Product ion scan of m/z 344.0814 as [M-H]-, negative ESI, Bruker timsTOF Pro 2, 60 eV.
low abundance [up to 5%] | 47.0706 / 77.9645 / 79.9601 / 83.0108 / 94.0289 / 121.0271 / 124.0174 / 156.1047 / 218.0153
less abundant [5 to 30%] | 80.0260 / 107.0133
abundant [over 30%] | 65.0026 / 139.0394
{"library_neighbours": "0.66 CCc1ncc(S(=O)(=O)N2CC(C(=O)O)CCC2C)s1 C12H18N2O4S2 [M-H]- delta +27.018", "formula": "C14H19NO7S", "fragments": "139.0394 C7H7O3-; 80.0260 C5H4O-; 65.0026 C4HO-", "smiles": "COC(=O)c1cc(S(=O)(=O)N2CCCCC2(C)C(=O)O)oc1C", "name": "1-{[4-(methoxycarbonyl)-5-methylfuran-2-yl]sulfonyl}-2-methylpiperidine-2-carboxylic acid"}
